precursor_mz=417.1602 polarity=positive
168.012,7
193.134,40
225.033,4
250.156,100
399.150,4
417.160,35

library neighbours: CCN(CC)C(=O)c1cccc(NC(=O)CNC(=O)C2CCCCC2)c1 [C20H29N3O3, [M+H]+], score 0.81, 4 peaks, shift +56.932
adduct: [M+H]+
candidate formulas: C17H31ClFO6P (-0.4 ppm), C28H20N2O2 (+1.1 ppm), C20H24N4O4S (+2.6 ppm), C13H18F6N8O (+5.2 ppm), C13H27ClFN6O4P (+6.1 ppm); 172 CHNOPSFCl formulas within 10 ppm
formula: C20H24N4O4S
precursor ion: C20H25N4O4S+
fragments: 250.156 C13H20N3O2+, 193.134 C11H17N2O+, 168.012 C7H6NO2S+
groups: amide, methoxy, aniline nitrogen, benzene ring, piperazine, thiophene
name: N-{2-[4-(3-methoxyphenyl)piperazin-1-yl]-2-oxoethyl}-2-[(thiophen-2-yl)formamido]acetamide
smiles: COc1cccc(N2CCN(C(=O)CNC(=O)CNC(=O)c3cccs3)CC2)c1
instrument: Bruker timsTOF Pro 2
collision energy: 20 eV
ccs: 191.3
